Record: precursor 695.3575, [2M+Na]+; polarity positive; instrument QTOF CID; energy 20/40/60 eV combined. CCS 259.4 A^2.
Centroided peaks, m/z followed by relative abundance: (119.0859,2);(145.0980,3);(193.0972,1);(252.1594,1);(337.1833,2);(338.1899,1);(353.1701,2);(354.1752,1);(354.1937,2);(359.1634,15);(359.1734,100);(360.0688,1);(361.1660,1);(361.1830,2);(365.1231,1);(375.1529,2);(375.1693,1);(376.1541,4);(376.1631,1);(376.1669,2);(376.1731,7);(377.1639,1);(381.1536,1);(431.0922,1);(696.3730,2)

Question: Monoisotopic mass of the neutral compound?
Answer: 336.1838
Question: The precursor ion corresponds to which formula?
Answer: C42H48N4NaO4+
Question: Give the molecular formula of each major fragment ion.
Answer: 359.1734 C21H24N2NaO2+
Question: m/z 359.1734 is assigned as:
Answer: C21H24N2NaO2+
Question: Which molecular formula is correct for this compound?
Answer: C21H24N2O2
Question: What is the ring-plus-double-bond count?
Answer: 11
Question: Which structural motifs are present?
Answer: amide, benzene ring
Question: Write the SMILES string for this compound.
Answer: CC(=O)NCc1ccc(C(=O)NC(c2ccc(C)cc2)C2CC2)cc1
